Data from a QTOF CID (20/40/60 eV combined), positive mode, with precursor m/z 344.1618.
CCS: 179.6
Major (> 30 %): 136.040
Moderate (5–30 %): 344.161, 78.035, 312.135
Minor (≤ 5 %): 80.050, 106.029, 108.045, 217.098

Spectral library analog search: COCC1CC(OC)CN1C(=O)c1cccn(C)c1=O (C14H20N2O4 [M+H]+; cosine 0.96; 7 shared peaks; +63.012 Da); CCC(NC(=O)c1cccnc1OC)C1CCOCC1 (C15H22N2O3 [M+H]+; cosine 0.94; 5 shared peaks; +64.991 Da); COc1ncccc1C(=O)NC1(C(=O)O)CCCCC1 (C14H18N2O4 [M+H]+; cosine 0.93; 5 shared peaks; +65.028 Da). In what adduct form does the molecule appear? [M+H]+. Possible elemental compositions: C9H26N7O3PS (-3.0 ppm), C18H21N3O4 (+3.8 ppm), C19H22FN3S (+7.8 ppm), C15H23ClFN5O (-8.7 ppm); 50 CHNOPSFCl formulas within 10 ppm. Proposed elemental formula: C18H21N3O4. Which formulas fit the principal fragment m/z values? 312.135 C17H18N3O3+; 136.040 C7H6NO2+; 106.029 C6H4NO+; 80.050 C5H6N+; 78.035 C5H4N+. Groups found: ester; amide; methoxy; pyridine; piperidine. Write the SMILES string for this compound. COC(=O)c1cccn1C1CCN(C(=O)c2cccnc2OC)CC1.
